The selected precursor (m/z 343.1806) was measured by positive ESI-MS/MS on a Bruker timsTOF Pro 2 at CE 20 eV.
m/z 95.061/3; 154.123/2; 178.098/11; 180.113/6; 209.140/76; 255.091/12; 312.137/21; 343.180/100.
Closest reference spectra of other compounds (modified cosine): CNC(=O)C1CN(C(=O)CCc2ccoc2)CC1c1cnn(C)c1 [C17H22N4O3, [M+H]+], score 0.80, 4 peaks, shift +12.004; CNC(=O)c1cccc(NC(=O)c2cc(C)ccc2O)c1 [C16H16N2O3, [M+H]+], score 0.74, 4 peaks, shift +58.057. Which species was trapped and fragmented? [M+H]+. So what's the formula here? C15H26N4O3S. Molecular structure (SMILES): CNC(=O)C1CN(S(=O)(=O)CC(C)(C)C)CC1c1cnn(C)c1.
